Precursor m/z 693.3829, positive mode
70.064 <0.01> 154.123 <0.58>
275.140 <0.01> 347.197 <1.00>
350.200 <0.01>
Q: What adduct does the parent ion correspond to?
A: [2M+H]+
Q: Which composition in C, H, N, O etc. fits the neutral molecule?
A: C19H26N2O4
Q: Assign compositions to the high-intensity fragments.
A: 347.197 C19H27N2O4+; 154.123 C9H16NO+
Q: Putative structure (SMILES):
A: CCOC(=O)c1cccc(NC(=O)C2CCCN2C2CCOCC2)c1
Q: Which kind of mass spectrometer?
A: Bruker timsTOF Pro 2
Q: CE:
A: 20/40/60 eV combined
Q: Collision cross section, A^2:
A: 269.4
